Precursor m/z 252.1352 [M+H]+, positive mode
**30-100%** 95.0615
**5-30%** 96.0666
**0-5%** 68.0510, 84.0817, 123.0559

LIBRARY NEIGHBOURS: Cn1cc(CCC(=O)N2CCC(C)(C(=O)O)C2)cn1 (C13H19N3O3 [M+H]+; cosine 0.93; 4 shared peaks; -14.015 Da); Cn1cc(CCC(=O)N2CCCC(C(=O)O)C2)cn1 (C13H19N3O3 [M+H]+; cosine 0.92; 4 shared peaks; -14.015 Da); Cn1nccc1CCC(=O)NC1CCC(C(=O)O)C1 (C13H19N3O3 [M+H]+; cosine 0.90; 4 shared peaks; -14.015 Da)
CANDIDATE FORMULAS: C12H17N3O3 (+3.7 ppm), C10H14FN7 (-6.2 ppm), C12H17F4N (-7.1 ppm), C9H21N3O3S (-9.7 ppm); 9 CHNOPSFCl formulas within 10 ppm
FORMULA: C12H17N3O3
FRAGMENTS: 95.0615 C5H7N2+; 68.0510 C4H6N+
RDBE: 6
SMILES: Cn1cc(CC(=O)NC(CC2CC2)C(=O)O)cn1
INSTRUMENT: Bruker timsTOF Pro 2
COLLISION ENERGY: 60 eV
